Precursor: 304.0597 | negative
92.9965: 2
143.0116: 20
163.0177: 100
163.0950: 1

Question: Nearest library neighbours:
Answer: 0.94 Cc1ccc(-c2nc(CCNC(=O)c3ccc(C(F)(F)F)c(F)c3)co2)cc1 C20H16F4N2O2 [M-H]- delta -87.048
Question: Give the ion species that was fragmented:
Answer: [M-H]-
Question: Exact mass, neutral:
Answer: 305.0675
Question: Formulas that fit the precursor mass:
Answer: C13H11F4NO3 (-1.7 ppm), C10H18ClF2NO3S (+1.9 ppm), C7H17Cl2N5O4 (+4.0 ppm), C10H15ClF3NO4 (+9.2 ppm); 62 CHNOPSFCl formulas within 10 ppm
Question: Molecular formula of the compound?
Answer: C13H11F4NO3
Question: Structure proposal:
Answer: FC(F)(F)c1cc(F)cc(C(=O)N2CCC(C(=O)O)C2)c1
Question: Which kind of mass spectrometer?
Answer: Bruker timsTOF Pro 2
Question: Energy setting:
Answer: 40 eV
Question: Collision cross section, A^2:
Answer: 165.2
